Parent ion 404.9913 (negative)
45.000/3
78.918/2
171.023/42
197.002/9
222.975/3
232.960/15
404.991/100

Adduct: [M-H]-
Formula: C17H15BrN2O3S
Fragments: 197.002 C7H5N2O3S-, 171.023 C6H7N2O2S-
Smiles: NS(=O)(=O)c1cccc(NC(=O)C2C3Cc4c(Br)cccc4C32)c1
Instrument: Orbitrap ID-X
Collision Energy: NCE 20%
